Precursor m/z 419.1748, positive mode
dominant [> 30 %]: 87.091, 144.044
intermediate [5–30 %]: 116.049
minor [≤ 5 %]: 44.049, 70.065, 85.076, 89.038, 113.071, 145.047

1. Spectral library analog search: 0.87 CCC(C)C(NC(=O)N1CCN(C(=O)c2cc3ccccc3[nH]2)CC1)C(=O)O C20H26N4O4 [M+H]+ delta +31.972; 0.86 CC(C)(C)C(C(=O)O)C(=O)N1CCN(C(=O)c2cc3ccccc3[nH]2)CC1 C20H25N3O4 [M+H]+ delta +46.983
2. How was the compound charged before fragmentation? [M+H]+
3. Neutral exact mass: 418.1675
4. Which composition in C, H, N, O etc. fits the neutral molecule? C20H26N4O4S
5. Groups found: ester, amide, methoxy, urea, thioether, benzene ring, indole
6. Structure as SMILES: COC(=O)C(CCSC)NC(=O)N1CCN(C(=O)c2c[nH]c3ccccc23)CC1
7. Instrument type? Orbitrap ID-X
8. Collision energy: NCE 60
